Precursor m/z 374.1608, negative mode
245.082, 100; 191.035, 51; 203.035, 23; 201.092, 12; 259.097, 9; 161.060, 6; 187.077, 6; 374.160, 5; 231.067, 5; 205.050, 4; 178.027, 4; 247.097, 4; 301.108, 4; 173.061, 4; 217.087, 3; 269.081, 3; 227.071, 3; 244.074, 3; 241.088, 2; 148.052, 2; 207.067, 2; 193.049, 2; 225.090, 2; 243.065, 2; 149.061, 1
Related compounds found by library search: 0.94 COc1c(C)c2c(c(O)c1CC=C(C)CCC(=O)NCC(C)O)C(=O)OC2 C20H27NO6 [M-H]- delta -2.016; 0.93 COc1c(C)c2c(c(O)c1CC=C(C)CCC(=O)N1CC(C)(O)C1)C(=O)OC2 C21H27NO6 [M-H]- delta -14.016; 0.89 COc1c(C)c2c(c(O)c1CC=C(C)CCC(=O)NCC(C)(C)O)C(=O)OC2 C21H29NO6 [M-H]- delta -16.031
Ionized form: [M-H]-
Formula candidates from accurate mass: C20H25NO6 (-0.3 ppm), C18H24F3NO4 (+6.2 ppm), C14H29ClF2N3O2P (+7.1 ppm), C12H26FN3O9 (+7.4 ppm), C19H26N3O3P (-8.3 ppm); 74 CHNOPSFCl formulas within 10 ppm
Elemental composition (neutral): C20H25NO6
Formula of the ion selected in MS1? C20H24NO6-
Annotate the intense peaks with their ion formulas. 259.097 C15H15O4-; 245.082 C14H13O4-; 231.067 C13H11O4-; 205.050 C11H9O4-; 201.092 C13H13O2-; 191.035 C10H7O4-; 187.077 C12H11O2-; 161.060 C10H9O2-
Compound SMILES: COc1c(C)c2c(c(O)c1CC=C(C)CCC(=O)N1CC(O)C1)C(=O)OC2
Instrument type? Bruker timsTOF Pro 2
Energy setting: 40 eV
Collision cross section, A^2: 187.6
